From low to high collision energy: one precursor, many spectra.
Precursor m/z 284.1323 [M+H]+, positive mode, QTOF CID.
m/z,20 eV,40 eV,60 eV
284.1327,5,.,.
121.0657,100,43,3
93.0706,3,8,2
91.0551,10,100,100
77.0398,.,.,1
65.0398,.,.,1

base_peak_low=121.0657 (C8H9O+); base_peak_high=91.0551 (C7H7+)
1. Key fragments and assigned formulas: 121.0657 C8H9O+, 91.0551 C7H7+
2. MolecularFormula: C14H21NO3S
3. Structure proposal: COc1ccccc1CNCC1CCS(=O)(=O)CC1
